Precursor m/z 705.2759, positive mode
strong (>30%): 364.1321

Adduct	[2M+Na]+
Neutral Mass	341.1427
Formula	C20H20FNO3
Fragments	364.1321 C20H20FNNaO3+
Rdbe	11
Instrument	Bruker timsTOF Pro 2
Collision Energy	20 eV
Ccs	265.9
